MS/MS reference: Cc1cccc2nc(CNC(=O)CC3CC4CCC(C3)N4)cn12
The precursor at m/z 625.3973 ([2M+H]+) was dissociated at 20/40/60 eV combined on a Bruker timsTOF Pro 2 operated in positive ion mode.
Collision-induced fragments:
145.075 (106, C9H9N2+), 146.073 (140), 162.106 (96), 295.192 (172, C18H23N4+), 313.203 (999, C18H25N4O+)
